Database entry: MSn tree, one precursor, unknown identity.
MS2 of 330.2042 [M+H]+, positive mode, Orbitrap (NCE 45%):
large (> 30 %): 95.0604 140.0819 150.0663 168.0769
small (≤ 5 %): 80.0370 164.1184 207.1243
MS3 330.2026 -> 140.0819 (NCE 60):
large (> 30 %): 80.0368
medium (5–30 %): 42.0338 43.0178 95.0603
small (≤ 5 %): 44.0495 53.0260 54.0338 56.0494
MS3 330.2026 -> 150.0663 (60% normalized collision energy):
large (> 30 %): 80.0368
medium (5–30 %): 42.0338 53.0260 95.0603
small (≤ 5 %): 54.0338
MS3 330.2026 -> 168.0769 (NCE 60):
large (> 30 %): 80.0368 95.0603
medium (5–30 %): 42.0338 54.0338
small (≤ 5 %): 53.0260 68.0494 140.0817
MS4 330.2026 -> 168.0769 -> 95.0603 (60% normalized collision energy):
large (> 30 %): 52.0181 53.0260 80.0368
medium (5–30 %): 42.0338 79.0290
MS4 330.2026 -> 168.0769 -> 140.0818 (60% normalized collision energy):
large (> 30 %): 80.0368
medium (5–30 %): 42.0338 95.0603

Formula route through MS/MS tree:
C16H24N7O+ -(C9H16N4)-> C7H8N3O+
- Formula: C16H23N7O
- Propose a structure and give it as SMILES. c1(C(=O)N2CCCC(c3nncn3CC)C2)cnc(N(C)C)cn1
- Any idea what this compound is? 5-[3-(4-ethyl-4H-1,2,4-triazol-3-yl)piperidine-1-carbonyl]-N,N-dimethylpyrazin-2-amine
